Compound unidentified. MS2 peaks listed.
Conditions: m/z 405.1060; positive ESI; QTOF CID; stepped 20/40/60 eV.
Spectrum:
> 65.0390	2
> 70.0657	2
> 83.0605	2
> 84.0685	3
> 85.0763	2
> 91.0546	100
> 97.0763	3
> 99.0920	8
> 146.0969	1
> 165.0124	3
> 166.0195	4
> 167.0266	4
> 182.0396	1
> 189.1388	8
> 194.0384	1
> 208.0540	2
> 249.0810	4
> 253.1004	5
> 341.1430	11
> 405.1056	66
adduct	[M+H]+
neutral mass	404.0977
precursor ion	C18H21N4O3S2+
fragments	253.1004 C12H17N2O2S+, 99.0920 C5H11N2+, 91.0546 C7H7+
diagnostic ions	91.0546 = benzyl/tropylium
formula	C18H20N4O3S2
rdbe	11
groups	tertiary amine, sulfonamide, benzene ring, piperazine, thiophene, pyrimidine
smiles	O=c1[nH]c(CN2CCN(S(=O)(=O)Cc3ccccc3)CC2)nc2ccsc12
